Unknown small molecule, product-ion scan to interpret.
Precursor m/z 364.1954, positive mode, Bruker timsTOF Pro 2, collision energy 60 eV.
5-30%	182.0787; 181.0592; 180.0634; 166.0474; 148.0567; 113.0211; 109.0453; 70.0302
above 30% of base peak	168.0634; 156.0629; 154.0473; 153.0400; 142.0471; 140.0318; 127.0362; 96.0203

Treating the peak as [M+H]+ leaves a neutral of 364.1954 - 1.0073 = 363.1881 Da.
Formula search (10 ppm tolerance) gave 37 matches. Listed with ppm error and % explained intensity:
C15H24F3N5O2 -0.2 ppm, 90%
C16H28F2N3O2P -1.6 ppm, 90%
C13H29N7OS2 +1.7 ppm, 94%
C18H23F2N5O +2.9 ppm, 97%
Flag: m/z 109.0453 has no C13H29N7OS2-derived formula; C18H23F2N5O gives C7H6F+.
Most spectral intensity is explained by C18H23F2N5O; it sits at +2.9 ppm with RDBE 9.
My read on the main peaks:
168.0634 C9H8F2N+, loss of C9H16N4O
156.0629 C8H8F2N+, loss of C10H16N4O
154.0473 C8H6F2N+, loss of C10H18N4O
153.0400 C8H5F2N+, loss of C10H19N4O
142.0471 C7H6F2N+, loss of C11H18N4O
140.0318 C7H4F2N+, loss of C11H20N4O
96.0203 C3H2N3O+, loss of C15H22F2N2
All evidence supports C18H23F2N5O with the connectivity CC(C)(C)n1cc(C(=O)N2CCCN(c3ccc(F)c(F)c3)CC2)nn1.
